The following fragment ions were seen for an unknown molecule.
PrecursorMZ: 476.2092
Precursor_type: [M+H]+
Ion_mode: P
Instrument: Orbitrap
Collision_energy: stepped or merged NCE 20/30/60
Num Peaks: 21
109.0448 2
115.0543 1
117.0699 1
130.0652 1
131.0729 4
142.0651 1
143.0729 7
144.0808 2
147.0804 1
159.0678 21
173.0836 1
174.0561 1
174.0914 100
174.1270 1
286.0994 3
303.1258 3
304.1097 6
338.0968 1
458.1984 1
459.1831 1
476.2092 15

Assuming [M+H]+, what neutral mass results? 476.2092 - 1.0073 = 475.2019 Da.
Taking C26H26FN5O3 from the 96 candidates at 5 ppm (-0.1 ppm error, RDBE 16).
Key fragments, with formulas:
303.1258 C15H16FN4O2+, loss of C11H11NO
174.0914 C11H12NO+, loss of C15H15FN4O2
Structural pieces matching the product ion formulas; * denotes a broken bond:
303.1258 *NC(=O)c1cc2n(n1)CCCN(Cc1ccc(F)cc1)C2=O
174.0914 *CCc1c[nH]c2ccc(OC)cc12
What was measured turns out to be c12ccc(OC)cc1c(CCNC(=O)c1cc3n(n1)CCCN(Cc1ccc(F)cc1)C3=O)c[nH]2, i.e. C26H26FN5O3.
